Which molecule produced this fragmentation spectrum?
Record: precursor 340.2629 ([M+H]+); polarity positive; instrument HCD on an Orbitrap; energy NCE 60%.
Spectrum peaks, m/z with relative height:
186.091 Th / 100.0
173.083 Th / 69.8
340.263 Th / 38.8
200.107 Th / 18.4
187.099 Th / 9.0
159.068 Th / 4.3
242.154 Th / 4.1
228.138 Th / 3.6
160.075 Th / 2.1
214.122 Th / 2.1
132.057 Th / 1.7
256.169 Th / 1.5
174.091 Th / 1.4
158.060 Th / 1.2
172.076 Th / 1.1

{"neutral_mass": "339.2562", "precursor_ion": "C23H34NO+", "formula": "C23H33NO", "class": "Organoheterocyclic compounds > Quinolines and derivatives", "smiles": "CCCCC=CCCCCCCCc1cc(=O)c2ccccc2n1C", "name": "Evocarpine", "reported_from": "Tetradium ruticarpum"}
